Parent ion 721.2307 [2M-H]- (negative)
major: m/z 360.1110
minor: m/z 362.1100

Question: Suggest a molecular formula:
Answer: C18H20ClN3O3
Question: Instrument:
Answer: Bruker timsTOF Pro 2
Question: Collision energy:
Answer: 40 eV
Question: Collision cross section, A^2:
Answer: 267.2
